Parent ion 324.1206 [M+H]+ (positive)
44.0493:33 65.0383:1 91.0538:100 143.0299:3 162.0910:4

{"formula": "C17H16F3NO2", "fragments": "162.0910 C10H12NO+, 91.0538 C7H7+, 44.0493 C2H6N+", "diagnostic_ions": "91.0538 = benzyl/tropylium", "smiles": "O=C(Cc1ccccc1)NCCOc1cccc(C(F)(F)F)c1", "instrument": "Orbitrap ID-X", "collision_energy": "NCE 60"}
